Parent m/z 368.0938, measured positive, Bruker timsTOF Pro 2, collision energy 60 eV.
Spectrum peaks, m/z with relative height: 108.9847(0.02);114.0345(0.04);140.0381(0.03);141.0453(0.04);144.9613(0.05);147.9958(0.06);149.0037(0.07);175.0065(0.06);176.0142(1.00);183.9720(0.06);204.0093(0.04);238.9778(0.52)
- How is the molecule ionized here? [M+H]+
- Identify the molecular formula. C17H19Cl2N3O2
- SMILES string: CCOCC1CCN(C(=O)c2ccn(-c3ccc(Cl)c(Cl)c3)n2)C1
